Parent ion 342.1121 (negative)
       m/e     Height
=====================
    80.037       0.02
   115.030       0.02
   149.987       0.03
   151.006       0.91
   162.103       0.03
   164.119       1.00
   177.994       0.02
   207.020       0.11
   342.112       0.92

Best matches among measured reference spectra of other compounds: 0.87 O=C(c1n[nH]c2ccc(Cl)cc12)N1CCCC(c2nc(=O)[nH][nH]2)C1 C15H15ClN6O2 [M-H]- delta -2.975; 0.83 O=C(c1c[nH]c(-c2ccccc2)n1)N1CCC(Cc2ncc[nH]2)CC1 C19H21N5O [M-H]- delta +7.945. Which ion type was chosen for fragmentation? [M-H]-. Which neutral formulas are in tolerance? C17H18ClN5O (-1.8 ppm), C13H24F2NO3PS (+3.3 ppm), C17H20F3NOS (-7.0 ppm); 67 CHNOPSFCl formulas within 10 ppm. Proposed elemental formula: C17H18ClN5O. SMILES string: c12ccc(Cl)cc1c(C(=O)N1CCC(Cc3ncc[nH]3)CC1)n[nH]2. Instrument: Bruker timsTOF Pro 2. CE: 40 eV. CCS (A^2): 179.0.
